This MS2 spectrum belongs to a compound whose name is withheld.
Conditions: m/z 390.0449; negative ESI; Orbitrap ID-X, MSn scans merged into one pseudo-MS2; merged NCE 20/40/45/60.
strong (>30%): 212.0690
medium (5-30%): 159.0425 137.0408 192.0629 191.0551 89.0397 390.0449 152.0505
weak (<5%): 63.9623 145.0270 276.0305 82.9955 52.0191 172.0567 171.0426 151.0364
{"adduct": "[M-H]-", "neutral_mass": "391.0524", "precursor_ion": "C16H15F3NO3S2-", "formula": "C16H16F3NO3S2", "rdbe": "8", "groups": "sulfonamide; benzene ring; thiophene; trifluoromethyl", "smiles": "S(=O)(=O)(NC1(c2cccs2)CCOCC1)c1ccc(C(F)(F)F)cc1"}
